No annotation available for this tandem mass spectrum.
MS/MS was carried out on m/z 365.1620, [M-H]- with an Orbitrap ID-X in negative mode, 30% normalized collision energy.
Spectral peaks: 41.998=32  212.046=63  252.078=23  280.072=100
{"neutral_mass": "366.1692", "precursor_ion": "C20H21N4O3-", "fragments": "280.072 C15H10N3O3-; 252.078 C14H10N3O2-; 212.046 C11H6N3O2-; 41.998 CNO-", "neutral_losses": "C5H11N (piperidine) to 280.072", "diagnostic_ions": "41.998 = cyanate", "formula": "C20H22N4O3", "smiles": "O=C(NCc1nc2ccccc2n1CC(=O)N1CCCCC1)c1ccco1"}
